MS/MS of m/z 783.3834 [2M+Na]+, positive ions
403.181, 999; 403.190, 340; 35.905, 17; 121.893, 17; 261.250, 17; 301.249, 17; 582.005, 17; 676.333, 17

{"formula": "C20H24N6O2", "precursor_ion": "C40H48N12NaO4+", "instrument": "Bruker timsTOF Pro 2", "collision_energy": "40 eV", "ccs": "264.3"}
